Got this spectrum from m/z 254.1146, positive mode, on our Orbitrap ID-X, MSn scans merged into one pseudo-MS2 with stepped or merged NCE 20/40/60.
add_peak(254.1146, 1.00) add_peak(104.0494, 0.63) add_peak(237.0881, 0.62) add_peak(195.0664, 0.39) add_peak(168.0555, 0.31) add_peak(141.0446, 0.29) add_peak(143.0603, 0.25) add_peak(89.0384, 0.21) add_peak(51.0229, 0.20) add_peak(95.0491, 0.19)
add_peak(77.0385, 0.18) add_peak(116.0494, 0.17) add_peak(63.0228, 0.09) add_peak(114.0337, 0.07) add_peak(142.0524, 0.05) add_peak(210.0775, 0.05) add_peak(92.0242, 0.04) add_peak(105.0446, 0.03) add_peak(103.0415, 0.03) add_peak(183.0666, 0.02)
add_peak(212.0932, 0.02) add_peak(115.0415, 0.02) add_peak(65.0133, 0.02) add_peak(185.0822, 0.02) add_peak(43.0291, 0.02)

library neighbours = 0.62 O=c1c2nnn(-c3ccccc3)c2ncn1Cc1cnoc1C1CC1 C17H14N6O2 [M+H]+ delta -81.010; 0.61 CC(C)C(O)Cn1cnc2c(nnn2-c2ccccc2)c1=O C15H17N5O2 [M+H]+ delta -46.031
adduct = [M+H]+
formula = C12H11N7
diagnostic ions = 77.0385 = phenyl
groups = benzene ring, pyrimidine
smiles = Nc1nc(N)c2nc(-c3ccccc3)c(N)nc2n1
name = triamterene
